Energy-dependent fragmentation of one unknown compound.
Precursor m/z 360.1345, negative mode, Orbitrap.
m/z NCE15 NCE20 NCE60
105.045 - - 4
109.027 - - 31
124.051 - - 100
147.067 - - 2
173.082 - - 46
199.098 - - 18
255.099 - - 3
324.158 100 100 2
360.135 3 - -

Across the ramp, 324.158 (C16H18N7O-) is the base peak at the low end and 124.051 (C5H6N3O-) at the high end.
Ion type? [M+Cl]-
Which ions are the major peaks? 324.158 C16H18N7O-, 199.098 C11H11N4-, 173.082 C9H9N4-, 124.051 C5H6N3O-
Formula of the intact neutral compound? C16H19N7O
Which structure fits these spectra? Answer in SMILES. COc1cc(N2CCN(c3ncnc4cc(C)[nH]c34)CC2)ncn1
